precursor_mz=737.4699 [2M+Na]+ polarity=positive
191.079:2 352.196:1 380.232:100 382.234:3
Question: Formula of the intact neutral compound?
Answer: C21H31N3O2
Question: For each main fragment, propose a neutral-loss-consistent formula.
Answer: 380.232 C21H31N3NaO2+
Question: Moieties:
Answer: amide; urea; benzene ring; pyrrolidine
Question: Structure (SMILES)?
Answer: CCC(=O)N1CCC(NC(=O)NCC2(c3ccc(C)c(C)c3)CCC2)C1
Question: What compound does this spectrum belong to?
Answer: 3-{[1-(3,4-dimethylphenyl)cyclobutyl]methyl}-1-(1-propanoylpyrrolidin-3-yl)urea
Question: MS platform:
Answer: Bruker timsTOF Pro 2
Question: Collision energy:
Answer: 20/40/60 eV combined
Question: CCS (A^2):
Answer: 268.6
